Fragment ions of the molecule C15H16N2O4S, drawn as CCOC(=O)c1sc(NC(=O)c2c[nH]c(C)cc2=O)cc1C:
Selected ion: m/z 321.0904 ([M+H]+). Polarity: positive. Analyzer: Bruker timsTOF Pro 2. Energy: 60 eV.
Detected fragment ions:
136.0400|100 C7H6NO2+
80.0505|85 C5H6N+
92.0506|66 C6H6N+
192.0121|57 C9H6NO2S+
108.0450|53 C6H6NO+
113.0299|25 C5H7NS+
85.0112|13
201.0486|11 C11H9N2S+
231.0588|11 C12H11N2OS+
275.0483|9 C13H11N2O3S+
140.0174|7 C6H6NOS+
97.0110|7 C5H5S+
CCS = 177.7
